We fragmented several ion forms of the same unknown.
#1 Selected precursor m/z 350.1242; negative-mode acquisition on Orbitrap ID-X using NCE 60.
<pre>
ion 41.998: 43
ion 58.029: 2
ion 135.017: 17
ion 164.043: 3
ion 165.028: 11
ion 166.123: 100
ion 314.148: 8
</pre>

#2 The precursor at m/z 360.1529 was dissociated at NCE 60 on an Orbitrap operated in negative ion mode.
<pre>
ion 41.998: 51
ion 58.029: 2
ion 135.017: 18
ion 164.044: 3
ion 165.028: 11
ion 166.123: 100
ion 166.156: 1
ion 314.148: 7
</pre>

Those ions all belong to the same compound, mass 315.1548 from 350.1242 as [M+Cl]-; 315.1547 from 360.1529 as [M+HCOO]-.
Q: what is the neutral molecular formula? C15H20F3N3O
Interpreted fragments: from the [M+Cl]- precursor, 314.148 C15H19F3N3O-, 166.123 C10H16NO-, 135.017 C4H2F3N2-, 41.998 CNO-
Output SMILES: O=C(NCc1ncc(C(F)(F)F)[nH]1)C1CC1C1CCCCC1
Compound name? 2-cyclohexyl-N-{[4-(trifluoromethyl)-1H-imidazol-2-yl]methyl}cyclopropane-1-carboxamide
